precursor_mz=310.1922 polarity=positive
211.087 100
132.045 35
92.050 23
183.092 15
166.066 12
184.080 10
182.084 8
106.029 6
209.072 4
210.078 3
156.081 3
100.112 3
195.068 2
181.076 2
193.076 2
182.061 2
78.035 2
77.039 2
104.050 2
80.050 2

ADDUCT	[M+H]+
FORMULA	C19H23N3O
GROUPS	amide, aniline nitrogen, benzene ring, pyridine
SMILES	CN(C(=O)c1ccccc1NCc1cccnc1)C1CCCC1
INSTRUMENT	Bruker timsTOF Pro 2
COLLISION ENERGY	40 eV
CCS	180.0
